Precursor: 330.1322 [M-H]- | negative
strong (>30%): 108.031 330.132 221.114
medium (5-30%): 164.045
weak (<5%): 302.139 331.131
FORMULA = C14H17N7O3
FRAGMENTS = 302.139 C13H16N7O2-; 221.114 C9H13N6O-; 108.031 C3H2N5-
NEUTRAL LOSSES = CO (carbon monoxide) to 302.139
SMILES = c1(C(CC(C)C)NC(=O)c2ncoc2C)nc(-c2nnc[nH]2)no1
INSTRUMENT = Bruker timsTOF Pro 2
COLLISION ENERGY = stepped 20/40/60 eV
CCS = 247.0
